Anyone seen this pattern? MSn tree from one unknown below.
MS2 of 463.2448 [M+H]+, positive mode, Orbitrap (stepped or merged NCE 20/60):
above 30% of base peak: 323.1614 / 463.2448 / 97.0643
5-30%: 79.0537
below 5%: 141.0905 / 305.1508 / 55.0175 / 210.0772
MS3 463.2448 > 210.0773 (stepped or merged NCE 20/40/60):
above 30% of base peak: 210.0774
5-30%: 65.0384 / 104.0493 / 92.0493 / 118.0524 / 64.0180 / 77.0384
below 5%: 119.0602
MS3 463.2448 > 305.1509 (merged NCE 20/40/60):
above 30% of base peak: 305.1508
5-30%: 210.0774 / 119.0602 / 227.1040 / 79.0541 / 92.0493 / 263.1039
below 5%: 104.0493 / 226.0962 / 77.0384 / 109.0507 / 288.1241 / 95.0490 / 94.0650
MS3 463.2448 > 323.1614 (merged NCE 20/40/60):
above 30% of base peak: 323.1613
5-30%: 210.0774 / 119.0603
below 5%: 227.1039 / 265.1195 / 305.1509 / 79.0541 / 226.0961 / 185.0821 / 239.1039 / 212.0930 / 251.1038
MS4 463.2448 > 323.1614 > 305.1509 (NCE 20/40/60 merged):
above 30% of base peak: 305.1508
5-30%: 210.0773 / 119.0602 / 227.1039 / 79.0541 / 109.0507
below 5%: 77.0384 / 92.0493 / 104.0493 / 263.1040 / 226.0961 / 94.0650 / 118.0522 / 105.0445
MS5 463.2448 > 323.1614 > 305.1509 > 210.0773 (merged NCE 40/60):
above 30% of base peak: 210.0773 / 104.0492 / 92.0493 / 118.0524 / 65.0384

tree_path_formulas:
C25H31N6O3+ -(C14H23NO3)-> C11H8N5+
C25H31N6O3+ -(C8H14O3)-> C17H17N6+
C25H31N6O3+ -(C8H12O2)-> C17H19N6O+ -(H2O)-> C17H17N6+ -(C6H9N)-> C11H8N5+
Formula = C25H30N6O3
Smiles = Nc1ccc(-c2nc(N3CC4CCC(C3)O4)c3cnn(C4CCC5(CC4)OCCO5)c3n2)cc1
